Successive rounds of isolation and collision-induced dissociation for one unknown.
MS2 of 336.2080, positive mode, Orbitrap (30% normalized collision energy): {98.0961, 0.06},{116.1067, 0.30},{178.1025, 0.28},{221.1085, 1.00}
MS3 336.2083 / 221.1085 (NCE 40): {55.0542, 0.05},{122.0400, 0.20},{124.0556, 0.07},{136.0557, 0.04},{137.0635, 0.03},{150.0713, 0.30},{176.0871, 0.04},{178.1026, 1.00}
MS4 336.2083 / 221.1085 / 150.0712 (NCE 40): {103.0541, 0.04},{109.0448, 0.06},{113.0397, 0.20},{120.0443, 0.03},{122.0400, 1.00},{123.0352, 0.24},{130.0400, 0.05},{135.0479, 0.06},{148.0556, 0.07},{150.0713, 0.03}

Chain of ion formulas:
C18H27FN3O2+, minus C6H13NO gives C12H14FN2O+, minus C3H5NO gives C9H9FN+
State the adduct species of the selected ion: [M+H]+. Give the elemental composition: C18H26FN3O2. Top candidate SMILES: CC(O)C1CCN(C(=O)NC2CCCN(c3ccccc3F)C2)C1.
